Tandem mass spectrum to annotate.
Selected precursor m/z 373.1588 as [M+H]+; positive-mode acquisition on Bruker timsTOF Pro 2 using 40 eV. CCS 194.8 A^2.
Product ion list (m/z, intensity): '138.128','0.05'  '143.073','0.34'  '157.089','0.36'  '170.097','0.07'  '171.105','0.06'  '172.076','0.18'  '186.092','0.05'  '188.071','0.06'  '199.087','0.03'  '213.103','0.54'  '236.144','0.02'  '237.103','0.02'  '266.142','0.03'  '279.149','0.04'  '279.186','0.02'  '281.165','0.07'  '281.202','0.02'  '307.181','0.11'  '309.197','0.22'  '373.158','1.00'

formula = C20H24N2O3S
groups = amide; benzene ring; pyridine
smiles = Cc1ccc2cc(C(=O)N3CCS(=O)(=O)C4(CCCCC4)C3)ccc2n1
name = 4-(2-methylquinoline-6-carbonyl)-1lambda6-thia-4-azaspiro[5.5]undecane-1,1-dione
